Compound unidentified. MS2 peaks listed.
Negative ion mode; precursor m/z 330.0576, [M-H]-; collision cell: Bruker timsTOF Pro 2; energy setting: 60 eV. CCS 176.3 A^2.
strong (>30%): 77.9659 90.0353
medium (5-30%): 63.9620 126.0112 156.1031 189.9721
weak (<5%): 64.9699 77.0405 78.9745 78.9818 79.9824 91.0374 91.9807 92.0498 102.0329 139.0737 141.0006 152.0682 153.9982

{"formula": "C14H18ClNO4S", "smiles": "O=C(O)C1CCC(CNS(=O)(=O)c2ccccc2Cl)CC1"}
